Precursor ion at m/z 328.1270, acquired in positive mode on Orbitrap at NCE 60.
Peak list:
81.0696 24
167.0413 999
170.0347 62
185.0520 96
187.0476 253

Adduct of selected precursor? [M+H]+. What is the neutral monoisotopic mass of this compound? 327.1195. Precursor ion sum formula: C15H17F3N3O2+. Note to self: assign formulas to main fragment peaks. 187.0476 C8H6F3N2+, 170.0347 C9H4N3O+, 167.0413 C8H5F2N2+. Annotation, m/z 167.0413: C8H5F2N2+. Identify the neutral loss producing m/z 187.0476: C7H11NO2. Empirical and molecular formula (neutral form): C15H16F3N3O2. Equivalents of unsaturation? 8. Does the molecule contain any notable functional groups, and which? amide, alcohol, pyridine, imidazole, trifluoromethyl. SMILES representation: O=C(NC1CCC(O)CC1)c1c(C(F)(F)F)nc2ccccn12. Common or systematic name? N-[(1r,4r)-4-hydroxycyclohexyl]-2-(trifluoromethyl)imidazo[1,2-a]pyridine-3-carboxamide.
